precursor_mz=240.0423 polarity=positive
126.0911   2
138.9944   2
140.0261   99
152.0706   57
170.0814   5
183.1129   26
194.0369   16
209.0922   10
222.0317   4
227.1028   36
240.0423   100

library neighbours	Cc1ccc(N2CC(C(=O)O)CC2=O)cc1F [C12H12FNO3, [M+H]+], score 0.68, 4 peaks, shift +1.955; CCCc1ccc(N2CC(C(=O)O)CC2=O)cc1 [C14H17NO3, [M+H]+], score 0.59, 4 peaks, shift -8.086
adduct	[M+H]+
candidate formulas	C11H10ClNO3 (+0.4 ppm), C6H7F2N3O5 (-1.5 ppm), C7H8F3N3OS (+4.2 ppm); 12 CHNOPSFCl formulas within 5 ppm
formula	C11H10ClNO3
fragments	222.0317 C11H9ClNO2+; 194.0369 C10H9ClNO+; 140.0261 C7H7ClN+
rdbe	7
smiles	O=C(O)C1CC(=O)N(c2ccc(Cl)cc2)C1
instrument	Orbitrap ID-X
collision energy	NCE 20%
